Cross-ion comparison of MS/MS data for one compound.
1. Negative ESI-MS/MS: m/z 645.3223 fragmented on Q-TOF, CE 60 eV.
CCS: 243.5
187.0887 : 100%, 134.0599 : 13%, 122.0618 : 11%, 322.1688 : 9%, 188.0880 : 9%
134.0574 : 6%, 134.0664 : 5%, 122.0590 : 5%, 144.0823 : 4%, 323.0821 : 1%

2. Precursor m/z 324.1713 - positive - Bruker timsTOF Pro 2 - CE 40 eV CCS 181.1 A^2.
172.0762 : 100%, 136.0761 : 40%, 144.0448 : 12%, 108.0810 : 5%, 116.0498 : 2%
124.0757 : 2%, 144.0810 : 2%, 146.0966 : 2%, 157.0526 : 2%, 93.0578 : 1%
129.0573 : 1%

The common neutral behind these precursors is 323.1648 from 645.3223 as [2M-H]-; 323.1640 from 324.1713 as [M+H]+.
{"formula": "C19H21N3O2", "fragments": "from the [M+H]+ precursor, 172.0762 C11H10NO+, 144.0448 C9H6NO+, 136.0761 C8H10NO+, 108.0810 C7H10N+", "smiles": "CCn1cc(C(=O)NCc2c(C)cc(C)[nH]c2=O)c2ccccc21"}
